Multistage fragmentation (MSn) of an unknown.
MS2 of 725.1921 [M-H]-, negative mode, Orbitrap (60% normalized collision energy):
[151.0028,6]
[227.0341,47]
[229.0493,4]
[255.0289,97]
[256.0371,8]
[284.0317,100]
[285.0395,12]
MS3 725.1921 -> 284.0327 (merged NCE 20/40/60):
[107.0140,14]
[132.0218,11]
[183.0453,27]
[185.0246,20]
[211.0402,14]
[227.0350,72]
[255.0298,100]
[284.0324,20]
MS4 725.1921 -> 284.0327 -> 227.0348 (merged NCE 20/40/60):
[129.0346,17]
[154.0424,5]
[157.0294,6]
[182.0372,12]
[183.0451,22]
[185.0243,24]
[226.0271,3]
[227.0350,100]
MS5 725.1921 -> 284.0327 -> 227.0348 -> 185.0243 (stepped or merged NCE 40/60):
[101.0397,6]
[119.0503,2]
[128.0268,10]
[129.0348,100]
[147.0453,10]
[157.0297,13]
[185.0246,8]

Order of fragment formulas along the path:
C32H37O19- -(C17H29O13)-> C15H8O6-
- MolecularFormula: C32H38O19
- Compound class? Flavonoids
- Resolved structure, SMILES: CC1OC(OCC2OC(Oc3c(-c4ccc(O)cc4)oc4cc(O)cc(O)c4c3=O)C(OC3OCC(O)C(O)C3O)C(O)C2O)C(O)C(O)C1O
- Annotated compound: Camelliaside B
